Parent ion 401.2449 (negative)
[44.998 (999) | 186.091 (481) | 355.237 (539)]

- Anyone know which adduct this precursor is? [M+HCOO]-
- Formula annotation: C22H32N2O2
- Structure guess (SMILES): N(C(=O)C(Cc1ccccc1)NC(=O)C1CCC(C(C)C)CC1)C1CC1
- MS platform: Orbitrap ID-X
- Energy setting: NCE 20
